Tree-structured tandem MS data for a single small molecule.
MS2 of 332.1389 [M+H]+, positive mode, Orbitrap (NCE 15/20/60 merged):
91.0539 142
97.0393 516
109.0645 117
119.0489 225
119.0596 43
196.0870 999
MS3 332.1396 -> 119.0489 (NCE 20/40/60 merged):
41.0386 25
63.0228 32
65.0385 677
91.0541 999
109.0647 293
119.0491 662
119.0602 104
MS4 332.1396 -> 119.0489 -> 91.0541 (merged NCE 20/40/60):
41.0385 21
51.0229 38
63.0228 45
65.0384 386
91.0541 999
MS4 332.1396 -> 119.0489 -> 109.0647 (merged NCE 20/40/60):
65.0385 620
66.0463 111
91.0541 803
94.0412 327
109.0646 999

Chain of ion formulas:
C20H18N3O2+ -(C12H11N3O)-> C8H7O+ -(CO)-> C7H7+
{"formula": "C20H17N3O2", "smiles": "Cc1cccc(C(=O)N(C(=O)c2cccc(C)c2)c2ncccn2)c1"}
